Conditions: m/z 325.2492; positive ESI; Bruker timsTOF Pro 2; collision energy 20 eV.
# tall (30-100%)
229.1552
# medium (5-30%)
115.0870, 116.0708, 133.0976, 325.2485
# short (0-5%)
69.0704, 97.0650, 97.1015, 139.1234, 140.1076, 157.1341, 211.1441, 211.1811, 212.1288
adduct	[M+H]+
formula	C18H32N2O3
smiles	CC1CCCC(OC(C)C(=O)NCCNC(=O)C2CCCC2)C1
